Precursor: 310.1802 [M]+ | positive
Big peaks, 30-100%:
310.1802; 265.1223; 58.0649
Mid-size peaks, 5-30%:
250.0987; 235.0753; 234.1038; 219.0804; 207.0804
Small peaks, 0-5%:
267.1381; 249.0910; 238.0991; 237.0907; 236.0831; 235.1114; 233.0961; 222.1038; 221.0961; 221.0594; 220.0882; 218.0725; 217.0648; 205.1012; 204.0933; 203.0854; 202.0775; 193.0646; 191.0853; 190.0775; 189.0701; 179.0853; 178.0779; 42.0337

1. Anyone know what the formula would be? C20H24NO2+
2. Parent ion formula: C20H24NO2+
3. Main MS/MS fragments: 265.1223 C18H17O2+, 235.0753 C16H11O2+, 58.0649 C3H8N+
4. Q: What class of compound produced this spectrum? Alkaloids and derivatives > Aporphines
5. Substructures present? methoxy, quaternary ammonium, benzene ring
6. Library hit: N-Methylnuciferine
7. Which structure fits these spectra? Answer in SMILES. C[N+]1(C)CCc2cc(OC)c(OC)c3c2C1Cc1ccccc1-3
8. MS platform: Orbitrap ID-X
9. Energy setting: merged NCE 20/30/60
